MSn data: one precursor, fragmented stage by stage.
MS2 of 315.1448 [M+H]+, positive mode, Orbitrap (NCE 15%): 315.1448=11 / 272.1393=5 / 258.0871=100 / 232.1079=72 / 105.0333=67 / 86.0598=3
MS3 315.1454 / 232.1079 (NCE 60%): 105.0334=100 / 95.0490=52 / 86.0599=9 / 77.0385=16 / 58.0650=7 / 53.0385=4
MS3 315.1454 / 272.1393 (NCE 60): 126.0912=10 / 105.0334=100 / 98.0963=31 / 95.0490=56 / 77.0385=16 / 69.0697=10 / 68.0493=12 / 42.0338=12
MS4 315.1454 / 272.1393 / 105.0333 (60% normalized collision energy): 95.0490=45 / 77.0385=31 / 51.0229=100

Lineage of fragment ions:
C16H19N4O3+, minus C4H5NO gives C12H14N3O2+
C16H19N4O3+, minus CHNO gives C15H18N3O2+
- Give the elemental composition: C16H18N4O3
- SMILES: O=C(NC1CC1)N1CCOC(c2noc(-c3ccccc3)n2)C1
